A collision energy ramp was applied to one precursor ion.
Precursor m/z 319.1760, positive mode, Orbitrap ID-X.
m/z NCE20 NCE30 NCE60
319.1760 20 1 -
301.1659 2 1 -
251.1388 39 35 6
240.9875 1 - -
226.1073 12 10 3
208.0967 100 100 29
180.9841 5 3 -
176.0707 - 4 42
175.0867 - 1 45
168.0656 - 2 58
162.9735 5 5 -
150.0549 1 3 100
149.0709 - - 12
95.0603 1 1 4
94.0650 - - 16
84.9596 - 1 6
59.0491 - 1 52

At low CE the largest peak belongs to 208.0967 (C11H14NO3+); by high CE, 150.0549 (C8H8NO2+) is largest.
- What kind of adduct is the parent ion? [M+H]+
- Formula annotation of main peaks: 251.1388 C13H19N2O3+, 208.0967 C11H14NO3+, 176.0707 C10H10NO2+, 175.0867 C10H11N2O+, 150.0549 C8H8NO2+, 149.0709 C8H9N2O+, 94.0650 C6H8N+, 59.0491 C3H7O+
- Assigned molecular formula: C16H22N4O3
- Structure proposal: COCCn1c(C)cc(C)c(C(=O)NCCn2cccn2)c1=O
